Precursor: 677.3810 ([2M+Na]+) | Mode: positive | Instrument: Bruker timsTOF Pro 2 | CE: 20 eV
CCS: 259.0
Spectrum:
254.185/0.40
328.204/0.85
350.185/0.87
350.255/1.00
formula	C19H25N3O2
smiles	OC1CCCCC1C1CCCN1Cc1nnc(-c2ccccc2)o1
